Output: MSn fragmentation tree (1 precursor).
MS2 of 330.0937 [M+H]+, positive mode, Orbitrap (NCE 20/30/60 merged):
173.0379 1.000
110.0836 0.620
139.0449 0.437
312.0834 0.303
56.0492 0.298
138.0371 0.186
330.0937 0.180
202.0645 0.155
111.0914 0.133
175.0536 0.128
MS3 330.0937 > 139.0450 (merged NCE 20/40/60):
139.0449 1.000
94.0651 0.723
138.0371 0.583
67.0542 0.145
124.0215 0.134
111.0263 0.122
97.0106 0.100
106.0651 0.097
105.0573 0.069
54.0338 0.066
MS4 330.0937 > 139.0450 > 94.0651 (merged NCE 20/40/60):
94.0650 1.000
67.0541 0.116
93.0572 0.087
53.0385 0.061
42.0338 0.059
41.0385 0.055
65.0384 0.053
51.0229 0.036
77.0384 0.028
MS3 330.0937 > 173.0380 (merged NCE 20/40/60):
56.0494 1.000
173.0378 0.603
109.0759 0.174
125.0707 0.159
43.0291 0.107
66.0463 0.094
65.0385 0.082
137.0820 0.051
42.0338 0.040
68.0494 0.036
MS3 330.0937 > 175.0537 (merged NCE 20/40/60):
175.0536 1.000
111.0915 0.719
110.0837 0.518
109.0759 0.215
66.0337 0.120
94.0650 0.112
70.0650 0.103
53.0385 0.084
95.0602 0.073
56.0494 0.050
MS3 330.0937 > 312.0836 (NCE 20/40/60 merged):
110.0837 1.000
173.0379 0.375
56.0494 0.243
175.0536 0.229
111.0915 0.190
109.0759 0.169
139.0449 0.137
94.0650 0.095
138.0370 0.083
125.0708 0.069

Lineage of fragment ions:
C13H20N3O3S2+ -(C6H11N2O3S)-> C7H9NS+ -(CHS)-> C6H8N+
C13H20N3O3S2+ -(C7H11NOS)-> C6H9N2O2S+
C13H20N3O3S2+ -(C7H9NOS)-> C6H11N2O2S+
C13H20N3O3S2+ -(H2O)-> C13H18N3O2S2+
{"formula": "C13H19N3O3S2", "smiles": "S(=O)(=O)(NCC(C)(O)c1cccs1)c1c(C)nn(C)c1C"}
